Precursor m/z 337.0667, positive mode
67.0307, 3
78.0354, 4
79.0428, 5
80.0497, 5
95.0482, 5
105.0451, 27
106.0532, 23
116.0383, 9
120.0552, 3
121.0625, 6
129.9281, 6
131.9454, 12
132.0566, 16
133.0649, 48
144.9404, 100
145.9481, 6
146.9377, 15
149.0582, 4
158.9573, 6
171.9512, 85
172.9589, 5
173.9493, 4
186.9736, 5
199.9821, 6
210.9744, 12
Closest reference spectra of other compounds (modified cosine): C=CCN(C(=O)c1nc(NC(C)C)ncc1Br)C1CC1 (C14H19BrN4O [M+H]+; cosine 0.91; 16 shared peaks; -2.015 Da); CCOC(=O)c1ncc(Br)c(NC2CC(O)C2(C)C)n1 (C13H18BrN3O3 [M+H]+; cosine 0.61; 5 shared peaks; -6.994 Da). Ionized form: [M+H]+. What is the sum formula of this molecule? C14H17BrN4O. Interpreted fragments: 171.9512 C4H3BrN3+, 132.0566 C7H6N3+, 116.0383 C7H4N2+. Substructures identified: amide; pyrimidine; aryl bromide; alkyne. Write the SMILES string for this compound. C#CCN(C(=O)c1nc(NC(C)C)ncc1Br)C1CC1. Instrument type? Bruker timsTOF Pro 2. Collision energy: 60 eV. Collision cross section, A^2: 172.2.
